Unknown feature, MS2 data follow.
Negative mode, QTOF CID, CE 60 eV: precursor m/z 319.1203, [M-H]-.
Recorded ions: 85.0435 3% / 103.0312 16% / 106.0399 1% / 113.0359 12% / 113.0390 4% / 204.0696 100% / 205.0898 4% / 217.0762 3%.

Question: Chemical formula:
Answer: C18H16N4O2
Question: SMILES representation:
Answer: c1ncccc1-c1cc(C(=O)NCC(=O)NC)c2ccccc2n1
